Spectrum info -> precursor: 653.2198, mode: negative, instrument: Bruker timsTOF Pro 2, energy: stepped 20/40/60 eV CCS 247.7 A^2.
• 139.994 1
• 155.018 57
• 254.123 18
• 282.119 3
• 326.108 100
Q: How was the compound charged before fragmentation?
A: [2M-H]-
Q: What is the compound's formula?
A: C15H21NO5S
Q: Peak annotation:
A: 326.108 C15H20NO5S-; 254.123 C13H20NO2S-; 155.018 C7H7O2S-
Q: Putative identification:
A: 2-[N-(2,2-dimethylpropyl)-1-(4-methanesulfonylphenyl)formamido]acetic acid
Q: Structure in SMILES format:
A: CC(C)(C)CN(CC(=O)O)C(=O)c1ccc(S(C)(=O)=O)cc1
